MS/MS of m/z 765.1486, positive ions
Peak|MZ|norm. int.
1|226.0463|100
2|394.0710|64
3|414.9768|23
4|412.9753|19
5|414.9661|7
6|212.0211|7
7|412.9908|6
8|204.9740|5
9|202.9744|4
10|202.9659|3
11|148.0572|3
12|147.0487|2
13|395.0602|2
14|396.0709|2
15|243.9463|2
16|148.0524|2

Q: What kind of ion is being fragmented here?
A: [2M+Na]+
Q: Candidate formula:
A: C17H16F3NO3S
Q: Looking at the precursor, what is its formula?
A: C34H32F6N2NaO6S2+
Q: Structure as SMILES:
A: O=S1(=O)C(c2ccccc2)CCN1Cc1cccc(OC(F)(F)F)c1
Q: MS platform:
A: Bruker timsTOF Pro 2
Q: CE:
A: 60 eV
Q: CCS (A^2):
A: 245.2
